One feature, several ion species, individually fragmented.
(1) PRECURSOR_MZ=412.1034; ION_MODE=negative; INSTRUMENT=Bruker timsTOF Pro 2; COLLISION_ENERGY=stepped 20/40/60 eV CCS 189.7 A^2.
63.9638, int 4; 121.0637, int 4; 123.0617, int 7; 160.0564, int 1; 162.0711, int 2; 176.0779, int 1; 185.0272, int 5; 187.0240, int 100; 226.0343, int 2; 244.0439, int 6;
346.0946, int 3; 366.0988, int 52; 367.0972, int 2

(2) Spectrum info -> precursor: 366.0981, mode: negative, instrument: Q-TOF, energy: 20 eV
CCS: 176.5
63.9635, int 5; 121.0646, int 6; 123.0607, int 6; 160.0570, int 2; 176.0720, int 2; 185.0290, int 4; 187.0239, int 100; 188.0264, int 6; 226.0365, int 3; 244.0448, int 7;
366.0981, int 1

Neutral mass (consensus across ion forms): 367.1052 from 412.1034 as [M+HCOO]-; 367.1054 from 366.0981 as [M-H]-
- What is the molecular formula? C18H19F2NO3S
- Base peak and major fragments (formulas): from the [M-H]- precursor, 244.0448 C10H11FNO3S-, 187.0239 C8H8FO2S-, 123.0607 C8H8F-, 63.9635 O2S-
- Proposed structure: Cc1ccc(CS(=O)(=O)N2CC(O)CC2c2cccc(F)c2)c(F)c1
